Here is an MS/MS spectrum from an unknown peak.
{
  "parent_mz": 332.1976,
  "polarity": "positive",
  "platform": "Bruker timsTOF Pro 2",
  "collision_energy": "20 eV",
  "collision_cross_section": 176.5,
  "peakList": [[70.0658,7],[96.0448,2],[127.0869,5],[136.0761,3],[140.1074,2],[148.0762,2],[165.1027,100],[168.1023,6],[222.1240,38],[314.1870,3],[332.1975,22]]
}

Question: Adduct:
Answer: [M+H]+
Question: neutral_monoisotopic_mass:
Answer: 331.1896
Question: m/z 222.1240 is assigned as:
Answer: C11H16N3O2+
Question: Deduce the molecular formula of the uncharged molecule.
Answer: C18H25N3O3
Question: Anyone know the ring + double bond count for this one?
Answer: 8
Question: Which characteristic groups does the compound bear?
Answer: amide, pyridine, pyrrolidine
Question: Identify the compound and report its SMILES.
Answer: O=C(CC1CCCC1)NCC(=O)N1CCC(Oc2ccccn2)C1
